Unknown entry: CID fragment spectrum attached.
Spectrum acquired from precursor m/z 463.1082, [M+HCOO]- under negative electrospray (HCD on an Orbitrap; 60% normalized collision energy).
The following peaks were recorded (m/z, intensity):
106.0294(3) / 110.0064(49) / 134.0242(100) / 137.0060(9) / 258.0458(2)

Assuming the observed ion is [M+HCOO]-, M is 463.1082 - 44.9982 = 418.1100 Da.
115 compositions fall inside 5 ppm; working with C22H18N4O3S (+0.1 ppm; RDBE 16).
Diagnostic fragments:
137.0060 C7H5OS-, loss of C16H14N4O4
134.0242 C7H4NO2-, loss of C16H15N3O3S
110.0064 C5H4NS-, loss of C18H15N3O5
Give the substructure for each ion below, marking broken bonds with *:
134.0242 *Oc1ccc(NC(*)=O)cc1
110.0064 *Sc1ccncc1
Taken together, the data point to N-{4-[(5-PHENYL-1,3,4-OXADIAZOL-2-YL)METHOXY]PHENYL}-2-(PYRIDIN-4-YLSULFANYL)ACETAMIDE (C22H18N4O3S; O=C(CSc1ccncc1)Nc1ccc(OCc2nnc(-c3ccccc3)o2)cc1).
